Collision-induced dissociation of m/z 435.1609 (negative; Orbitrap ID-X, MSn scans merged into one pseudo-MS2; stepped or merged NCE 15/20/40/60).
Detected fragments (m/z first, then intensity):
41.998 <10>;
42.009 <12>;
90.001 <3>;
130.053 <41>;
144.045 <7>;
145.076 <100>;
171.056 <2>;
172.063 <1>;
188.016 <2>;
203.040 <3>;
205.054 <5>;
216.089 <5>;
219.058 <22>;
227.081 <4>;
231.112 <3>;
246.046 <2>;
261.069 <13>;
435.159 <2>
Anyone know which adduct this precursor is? [M-H]-. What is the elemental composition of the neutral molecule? C22H24N6O2S. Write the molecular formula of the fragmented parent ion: C22H23N6O2S-. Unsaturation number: 14. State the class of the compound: Organoheterocyclic compounds > Azoles > Tetrazoles. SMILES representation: CCc1ccccc1-n1nnnc1SCC(=O)NCCc1c[nH]c2cc(OC)ccc12.
